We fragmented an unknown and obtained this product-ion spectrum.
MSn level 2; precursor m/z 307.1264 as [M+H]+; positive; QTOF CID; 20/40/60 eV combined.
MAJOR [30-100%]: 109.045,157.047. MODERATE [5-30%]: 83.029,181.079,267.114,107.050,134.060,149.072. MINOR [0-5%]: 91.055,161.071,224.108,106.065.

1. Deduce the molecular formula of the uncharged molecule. C16H16F2N2O2
2. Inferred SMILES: Cc1ccc(NCc2ccccc2OC(F)F)cc1C(N)=O
3. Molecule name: 5-({[2-(difluoromethoxy)phenyl]methyl}amino)-2-methylbenzamide
